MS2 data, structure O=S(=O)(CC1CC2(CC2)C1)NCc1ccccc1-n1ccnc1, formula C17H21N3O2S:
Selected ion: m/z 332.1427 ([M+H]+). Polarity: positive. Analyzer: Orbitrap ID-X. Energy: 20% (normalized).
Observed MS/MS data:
```text
[95.0854]=6
[157.0759]=10
[172.0874]=2
[174.1027]=11
[220.0538]=2
[332.1425]=100
```
